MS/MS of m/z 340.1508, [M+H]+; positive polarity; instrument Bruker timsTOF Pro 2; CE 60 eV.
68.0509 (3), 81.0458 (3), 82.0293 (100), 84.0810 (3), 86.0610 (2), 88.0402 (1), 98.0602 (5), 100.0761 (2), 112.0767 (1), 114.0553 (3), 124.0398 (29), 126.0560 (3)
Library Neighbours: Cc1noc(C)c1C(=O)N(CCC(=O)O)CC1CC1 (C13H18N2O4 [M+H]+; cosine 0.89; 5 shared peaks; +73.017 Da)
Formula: C15H21N3O6
Diagnostic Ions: 100.0761 = methylene-morpholinium
Smiles: CC(=O)N(CC(=O)O)CC1CN(C(=O)c2c(C)noc2C)CCO1
